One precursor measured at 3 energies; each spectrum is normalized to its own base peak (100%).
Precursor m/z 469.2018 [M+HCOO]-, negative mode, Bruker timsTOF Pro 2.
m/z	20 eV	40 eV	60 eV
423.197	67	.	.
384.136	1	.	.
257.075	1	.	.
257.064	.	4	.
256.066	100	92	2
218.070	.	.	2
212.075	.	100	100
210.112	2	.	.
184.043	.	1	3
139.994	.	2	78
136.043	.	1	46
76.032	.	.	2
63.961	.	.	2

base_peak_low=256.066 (C11H14NO4S-); base_peak_high=212.075 (C10H14NO2S-)
- Top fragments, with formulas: 423.197 C21H31N2O5S-; 256.066 C11H14NO4S-; 212.075 C10H14NO2S-; 139.994 C6H4O2S-; 136.043 C4H10NO2S-
- Formula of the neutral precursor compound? C21H32N2O5S
- Structure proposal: CCN(CC)S(=O)(=O)c1ccc(C(=O)OCC(=O)NC2CCCC(C)C2C)cc1
- Known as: [(2,3-dimethylcyclohexyl)carbamoyl]methyl 4-(diethylsulfamoyl)benzoate
